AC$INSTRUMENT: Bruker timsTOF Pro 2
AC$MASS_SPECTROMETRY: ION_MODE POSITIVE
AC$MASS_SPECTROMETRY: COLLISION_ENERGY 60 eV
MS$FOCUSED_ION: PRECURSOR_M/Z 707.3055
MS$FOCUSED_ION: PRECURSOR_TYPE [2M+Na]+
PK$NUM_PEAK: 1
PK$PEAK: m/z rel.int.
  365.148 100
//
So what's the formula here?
C19H22N2O4
Which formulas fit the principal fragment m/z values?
365.148 C19H22N2NaO4+
